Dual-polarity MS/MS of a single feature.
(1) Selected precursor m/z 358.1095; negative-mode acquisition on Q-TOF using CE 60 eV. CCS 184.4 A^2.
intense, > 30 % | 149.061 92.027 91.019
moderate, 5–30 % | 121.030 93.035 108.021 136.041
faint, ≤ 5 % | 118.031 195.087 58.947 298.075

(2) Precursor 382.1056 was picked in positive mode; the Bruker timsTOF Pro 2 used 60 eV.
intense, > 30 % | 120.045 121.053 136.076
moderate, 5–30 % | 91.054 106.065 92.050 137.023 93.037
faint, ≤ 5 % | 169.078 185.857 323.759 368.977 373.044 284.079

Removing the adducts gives 359.1168 from 358.1095 as [M-H]-, 359.1164 from 382.1056 as [M+Na]+.
{"formula": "C19H18FNO5", "fragments": "from the [M+Na]+ precursor, 137.023 C7H5O3+; 121.053 C7H7NO+; 120.045 C7H6NO+; 106.065 C7H8N+; 91.054 C7H7+", "smiles": "O=C(NCC(C(=O)O)c1ccc(F)cc1)c1cccc2c1OCCCO2", "name": "3-[(3,4-dihydro-2H-1,5-benzodioxepin-6-yl)formamido]-2-(4-fluorophenyl)propanoic acid"}
